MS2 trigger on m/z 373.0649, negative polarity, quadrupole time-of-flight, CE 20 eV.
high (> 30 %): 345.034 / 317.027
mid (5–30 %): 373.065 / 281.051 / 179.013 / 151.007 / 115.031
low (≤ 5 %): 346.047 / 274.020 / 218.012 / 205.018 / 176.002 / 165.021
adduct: [M-H]-
neutral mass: 374.0717
precursor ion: C16H14ClN6OS-
neutral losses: C2H4 (ethylene) to 345.034
formula: C16H15ClN6OS
smiles: Cc1csc(C2(NC(=O)c3ccc(-n4cnnn4)cc3Cl)CCC2)n1
